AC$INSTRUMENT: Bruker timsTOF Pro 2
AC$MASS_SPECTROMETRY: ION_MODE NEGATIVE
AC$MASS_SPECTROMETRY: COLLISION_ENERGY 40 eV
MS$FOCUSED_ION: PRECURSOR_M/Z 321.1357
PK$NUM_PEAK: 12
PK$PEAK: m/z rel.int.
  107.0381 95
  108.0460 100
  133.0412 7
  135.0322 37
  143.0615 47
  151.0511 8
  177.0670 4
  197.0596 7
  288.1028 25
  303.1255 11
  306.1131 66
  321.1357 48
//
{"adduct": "[M-H]-", "formula": "C18H18N4O2", "fragments": "306.1131 C17H14N4O2-, 303.1255 C18H15N4O-, 288.1028 C17H12N4O-, 143.0615 C9H7N2-, 108.0460 C6H6NO-", "neutral_losses": "CH3 (a methyl radical) to 306.1131; H2O (water) to 303.1255", "smiles": "Cc1ccc(C(=O)NC(C)c2ccc(-n3ccnc3)cc2)c(=O)[nH]1"}
